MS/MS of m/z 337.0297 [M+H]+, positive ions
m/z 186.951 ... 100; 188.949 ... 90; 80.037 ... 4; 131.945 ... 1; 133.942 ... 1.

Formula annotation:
C13H13BrN4O2
Putative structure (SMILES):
O=C(c1nn(C)cc1Br)N1CCOc2ncc(C)cc21
MS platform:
Bruker timsTOF Pro 2
Energy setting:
40 eV
Collision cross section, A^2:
168.1
